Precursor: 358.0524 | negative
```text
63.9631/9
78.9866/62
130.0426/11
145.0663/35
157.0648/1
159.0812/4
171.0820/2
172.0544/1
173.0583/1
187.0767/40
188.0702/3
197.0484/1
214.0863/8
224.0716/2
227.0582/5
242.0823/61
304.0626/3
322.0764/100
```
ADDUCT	[M+Cl]-
NEUTRAL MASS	323.0827
FORMULA	C15H17NO5S
FRAGMENTS	322.0764 C15H16NO5S-, 242.0823 C14H12NO3-, 187.0767 C12H11O2-, 145.0663 C10H9O-, 78.9866 CH3O2S-
GROUPS	amide; sulfone; alcohol; benzene ring; furan
SMILES	CCc1ccc2occ(C(=O)NC3CS(=O)(=O)CC3O)c2c1
INSTRUMENT	Bruker timsTOF Pro 2
COLLISION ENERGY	20/40/60 eV combined
CCS	183.3
